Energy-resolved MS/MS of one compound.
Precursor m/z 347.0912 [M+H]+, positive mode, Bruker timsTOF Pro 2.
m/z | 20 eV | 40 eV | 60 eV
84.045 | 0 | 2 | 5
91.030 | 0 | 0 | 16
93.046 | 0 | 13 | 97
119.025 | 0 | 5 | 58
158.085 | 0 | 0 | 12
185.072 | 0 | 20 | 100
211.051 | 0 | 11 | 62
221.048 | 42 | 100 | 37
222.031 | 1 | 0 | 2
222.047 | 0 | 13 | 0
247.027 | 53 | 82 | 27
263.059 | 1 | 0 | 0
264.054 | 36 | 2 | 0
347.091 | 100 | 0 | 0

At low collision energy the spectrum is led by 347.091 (C16H16ClN4O3+); at high energy, 185.072 (C11H9N2O+) takes over.
1. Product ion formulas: 264.054 C12H11ClN3O2+, 247.027 C12H8ClN2O2+, 221.048 C11H10ClN2O+, 185.072 C11H9N2O+, 158.085 C10H10N2+, 93.046 C5H5N2+, 91.030 C5H3N2+
2. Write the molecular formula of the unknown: C16H15ClN4O3
3. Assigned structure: O=C1CC(NC(=O)Nc2ccnc(Oc3ccccc3Cl)c2)CN1
